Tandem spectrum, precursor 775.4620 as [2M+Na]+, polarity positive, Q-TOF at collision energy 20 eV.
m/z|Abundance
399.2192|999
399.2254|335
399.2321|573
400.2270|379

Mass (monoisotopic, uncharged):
376.2362
Formula:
C21H32N2O4
